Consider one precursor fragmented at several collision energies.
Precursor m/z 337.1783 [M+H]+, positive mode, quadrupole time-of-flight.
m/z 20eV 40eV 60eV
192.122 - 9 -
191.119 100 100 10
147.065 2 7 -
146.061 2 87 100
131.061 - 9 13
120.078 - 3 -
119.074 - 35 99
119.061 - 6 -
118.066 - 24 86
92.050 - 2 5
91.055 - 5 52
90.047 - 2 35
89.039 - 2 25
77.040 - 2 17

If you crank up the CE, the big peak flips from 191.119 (C11H15N2O+) to 146.061 (C9H8NO+).
Q: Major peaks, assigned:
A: 191.119 C11H15N2O+; 146.061 C9H8NO+; 131.061 C8H7N2+; 119.074 C8H9N+; 118.066 C8H8N+; 91.055 C7H7+; 90.047 C7H6+; 89.039 C7H5+
Q: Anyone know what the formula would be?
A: C18H20N6O
Q: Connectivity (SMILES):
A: CN(C)C(=O)Cc1ccc(NCc2nnnn2-c2ccccc2)cc1
Q: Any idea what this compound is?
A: N,N-dimethyl-2-(4-{[(1-phenyl-1H-1,2,3,4-tetrazol-5-yl)methyl]amino}phenyl)acetamide
